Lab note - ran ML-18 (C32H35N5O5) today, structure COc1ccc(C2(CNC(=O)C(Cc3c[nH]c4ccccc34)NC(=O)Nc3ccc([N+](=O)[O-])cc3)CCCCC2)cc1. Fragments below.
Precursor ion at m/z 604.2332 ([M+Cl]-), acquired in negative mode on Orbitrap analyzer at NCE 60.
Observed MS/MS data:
| m/z | rel. int. | ion |
|---|---|---|
| 137.0352 | 100 | C6H5N2O2- |
| 301.1542 | 81 |  |
| 300.1461 | 16 |  |
| 111.0195 | 13 |  |
